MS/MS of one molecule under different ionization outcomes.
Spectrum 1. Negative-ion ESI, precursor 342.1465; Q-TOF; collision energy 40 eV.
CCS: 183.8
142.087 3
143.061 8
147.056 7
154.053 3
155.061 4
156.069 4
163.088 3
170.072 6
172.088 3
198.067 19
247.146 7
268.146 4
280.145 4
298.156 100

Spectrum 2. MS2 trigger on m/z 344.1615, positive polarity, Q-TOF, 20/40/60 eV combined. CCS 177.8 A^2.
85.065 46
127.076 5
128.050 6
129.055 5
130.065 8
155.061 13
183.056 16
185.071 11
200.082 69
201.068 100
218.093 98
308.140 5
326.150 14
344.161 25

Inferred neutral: 343.1538 from 342.1465 as [M-H]-; 343.1542 from 344.1615 as [M+H]+
Question: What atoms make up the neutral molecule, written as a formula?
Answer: C18H21N3O4
Question: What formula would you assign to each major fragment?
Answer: from the [M-H]- precursor, 298.156 C17H20N3O2-, 268.146 C16H18N3O-, 198.067 C11H8N3O-, 170.072 C10H8N3-, 143.061 C9H7N2-
Question: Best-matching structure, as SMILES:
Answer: O=C(CC1CCCCO1)NCc1cccc(-n2ccc(C(=O)O)n2)c1
